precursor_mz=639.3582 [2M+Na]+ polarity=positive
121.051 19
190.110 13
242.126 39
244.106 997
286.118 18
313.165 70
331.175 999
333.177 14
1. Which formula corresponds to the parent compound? C15H24N4O3
2. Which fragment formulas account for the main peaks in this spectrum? 331.175 C15H24N4NaO3+; 244.106 C11H15N3NaO2+; 242.126 C12H17N3NaO+
3. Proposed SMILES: COc1nccnc1CN1CCCC(O)(CC(=O)N(C)C)C1
4. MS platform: Bruker timsTOF Pro 2
5. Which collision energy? 60 eV
6. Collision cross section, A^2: 248.6
